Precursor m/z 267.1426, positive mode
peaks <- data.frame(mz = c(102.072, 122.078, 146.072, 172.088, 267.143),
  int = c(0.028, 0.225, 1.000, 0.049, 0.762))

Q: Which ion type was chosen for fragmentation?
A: [M+H]+
Q: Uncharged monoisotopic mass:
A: 266.1343
Q: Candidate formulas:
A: C10H17F3N4O (-0.5 ppm), C12H23FO3S (+0.5 ppm), C13H16F2N4 (+3.8 ppm); 14 CHNOPSFCl formulas within 10 ppm
Q: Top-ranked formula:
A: C13H16F2N4
Q: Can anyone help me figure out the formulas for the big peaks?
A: 172.088 C10H10N3+; 146.072 C8H8N3+; 122.078 C5H10F2N+
Q: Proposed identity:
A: 2-[4-(2,2-difluoropropyl)piperazin-1-yl]pyridine-3-carbonitrile
Q: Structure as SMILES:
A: CC(F)(F)CN1CCN(c2ncccc2C#N)CC1
Q: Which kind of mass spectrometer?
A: Bruker timsTOF Pro 2
Q: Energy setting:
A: 20 eV
Q: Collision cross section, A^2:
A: 158.7
